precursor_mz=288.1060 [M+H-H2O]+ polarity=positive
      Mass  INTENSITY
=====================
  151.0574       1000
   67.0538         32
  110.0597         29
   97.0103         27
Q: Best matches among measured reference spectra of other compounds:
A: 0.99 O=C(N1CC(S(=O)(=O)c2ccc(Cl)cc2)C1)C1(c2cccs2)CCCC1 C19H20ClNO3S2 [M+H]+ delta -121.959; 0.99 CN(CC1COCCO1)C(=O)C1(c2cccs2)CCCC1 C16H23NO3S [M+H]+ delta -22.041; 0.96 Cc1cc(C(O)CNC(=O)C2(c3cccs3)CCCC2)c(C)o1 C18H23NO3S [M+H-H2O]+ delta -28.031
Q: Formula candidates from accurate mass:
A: C13H20FNO4S (-1.4 ppm), C7H21FN5O3PS (+2.0 ppm), C16H19NO3S (+2.4 ppm), C13H18ClF2N3O (-4.5 ppm); 14 CHNOPSFCl formulas within 5 ppm
Q: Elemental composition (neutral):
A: C16H19NO3S
Q: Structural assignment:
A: O=C(NCC(O)c1ccoc1)C1(c2cccs2)CCCC1
Q: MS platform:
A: Orbitrap ID-X
Q: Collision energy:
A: NCE 30
